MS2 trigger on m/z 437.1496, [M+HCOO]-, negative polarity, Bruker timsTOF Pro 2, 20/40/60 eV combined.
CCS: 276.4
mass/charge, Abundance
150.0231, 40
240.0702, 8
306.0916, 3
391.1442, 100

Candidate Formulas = C18H24N4O4S (-1.1 ppm), C12H23F3N4O7 (-1.2 ppm), C14H27ClF2N2O6 (-3.0 ppm), C21H28O3S2 (+8.7 ppm); 131 CHNOPSFCl formulas within 10 ppm
Formula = C18H24N4O4S
Groups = amide; sulfonamide; benzene ring; morpholine; imidazole
Smiles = Cc1ccc(S(=O)(=O)N2CCOCC2)cc1C(=O)NCCCn1ccnc1
